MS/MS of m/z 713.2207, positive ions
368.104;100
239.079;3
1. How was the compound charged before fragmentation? [2M+Na]+
2. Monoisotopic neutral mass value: 345.1147
3. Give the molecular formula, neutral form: C17H19N3O3S
4. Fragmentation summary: 368.104 C17H19N3NaO3S+, 239.079 C12H12N2NaO2+
5. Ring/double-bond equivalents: 10
6. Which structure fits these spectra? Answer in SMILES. Cc1sc(=O)n(CCC(=O)N2CCC(=O)Nc3ccccc32)c1C
7. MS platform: Bruker timsTOF Pro 2
8. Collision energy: 60 eV
9. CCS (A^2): 250.1
